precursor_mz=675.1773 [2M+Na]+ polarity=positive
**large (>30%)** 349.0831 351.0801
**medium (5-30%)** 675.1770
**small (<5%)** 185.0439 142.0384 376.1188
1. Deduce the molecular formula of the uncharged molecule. C17H15ClN4O
2. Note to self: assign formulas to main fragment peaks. 185.0439 C7H6N4NaO+
3. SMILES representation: O=C(NC(c1ccc(Cl)cc1)C1CC1)c1nccn2ccnc12
4. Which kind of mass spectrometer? Bruker timsTOF Pro 2
5. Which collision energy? stepped 20/40/60 eV
6. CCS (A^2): 248.9
